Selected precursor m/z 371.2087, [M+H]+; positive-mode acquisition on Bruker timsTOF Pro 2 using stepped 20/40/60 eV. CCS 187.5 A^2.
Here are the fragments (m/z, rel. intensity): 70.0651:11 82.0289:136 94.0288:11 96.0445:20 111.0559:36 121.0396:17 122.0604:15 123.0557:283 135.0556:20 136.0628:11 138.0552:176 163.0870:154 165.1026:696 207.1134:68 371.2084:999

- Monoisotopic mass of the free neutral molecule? 370.2005
- Parent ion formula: C20H27N4O3+
- Which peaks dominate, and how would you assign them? 207.1134 C11H15N2O2+, 165.1026 C9H13N2O+, 163.0870 C9H11N2O+, 138.0552 C7H8NO2+, 123.0557 C6H7N2O+, 111.0559 C5H7N2O+, 82.0289 C4H4NO+
- Propose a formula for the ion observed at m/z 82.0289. C4H4NO+
- Lost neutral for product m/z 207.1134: C9H12N2O
- MolecularFormula: C20H26N4O3
- Count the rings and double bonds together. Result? 10
- Which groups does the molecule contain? amide; aniline nitrogen; pyridine; pyrrolidine
- Name: 3-{[1-(5-ethyl-3-methyl-1,2-oxazole-4-carbonyl)pyrrolidin-3-yl]oxy}-2-(pyrrolidin-1-yl)pyridine
- Structure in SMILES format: CCc1onc(C)c1C(=O)N1CCC(Oc2cccnc2N2CCCC2)C1
